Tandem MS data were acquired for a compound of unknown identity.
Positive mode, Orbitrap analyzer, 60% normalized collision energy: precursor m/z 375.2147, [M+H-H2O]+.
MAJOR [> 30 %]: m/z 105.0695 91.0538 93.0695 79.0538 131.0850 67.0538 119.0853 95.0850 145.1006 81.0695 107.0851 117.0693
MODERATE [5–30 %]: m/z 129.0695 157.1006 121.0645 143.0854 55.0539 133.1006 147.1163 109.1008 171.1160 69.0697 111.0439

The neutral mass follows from [M+H-H2O]+ as 375.2147 + 17.0033 = 392.2180 Da.
Candidates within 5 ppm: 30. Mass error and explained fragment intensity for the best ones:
C18H28N6O4 +2.0 ppm, 100%
C23H30F2O3 +4.3 ppm, 100%
C22H32O6 -4.8 ppm, 100%
Result: C22H32O6 (-4.8 ppm, RDBE 7). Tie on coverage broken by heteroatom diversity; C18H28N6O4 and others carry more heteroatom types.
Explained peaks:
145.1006 C11H13+, loss of C11H18O5
131.0850 C10H11+, loss of C12H20O5
119.0853 C9H11+, loss of C13H20O5
105.0695 C8H9+, loss of C14H22O5
95.0850 C7H11+, loss of C15H20O5
93.0695 C7H9+, loss of C15H22O5
91.0538 C7H7+, loss of C15H24O5
79.0538 C6H7+, loss of C16H24O5
67.0538 C5H7+, loss of C17H24O5
The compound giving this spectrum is Blinin, C22H32O6, SMILES CC(=O)OCC12CCC(C)C(C)(CCC3=CC(=O)OC3)C1CC(O)C=C2CO.
Natural-product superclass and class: Terpenoids; Diterpenoids; Colensane and Clerodane diterpenoids
